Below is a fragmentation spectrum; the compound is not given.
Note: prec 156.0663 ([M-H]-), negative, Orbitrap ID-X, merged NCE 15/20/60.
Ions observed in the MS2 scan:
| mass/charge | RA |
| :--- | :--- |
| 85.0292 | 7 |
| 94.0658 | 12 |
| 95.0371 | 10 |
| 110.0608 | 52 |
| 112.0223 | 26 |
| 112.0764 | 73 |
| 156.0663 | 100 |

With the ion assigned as [M-H]-, the free molecule has mass 156.0663 + 1.0073 = 157.0736.
Just C7H11NO3 matches inside 5 ppm; mass error -2.0 ppm, RDBE 3.
Explained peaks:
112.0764 C6H10NO-, loss of carbon dioxide (CO2)
110.0608 C6H8NO-, loss of formic acid (or H2O + CO) (CH2O2)
95.0371 C5H5NO-, loss of C2H5O2
94.0658 C6H8N-, loss of CH2O3
85.0292 C4H5O2-, loss of C3H5NO
Bond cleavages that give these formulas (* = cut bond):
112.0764 *C1(C(=O)N(C)C)CC1
110.0608 *C1(C(=O)N(C)C)CC1
85.0292 *C1(C(=O)O)CC1
Hit: 1-(dimethylcarbamoyl)cyclopropane-1-carboxylic acid, C7H11NO3, CN(C)C(=O)C1(C(=O)O)CC1
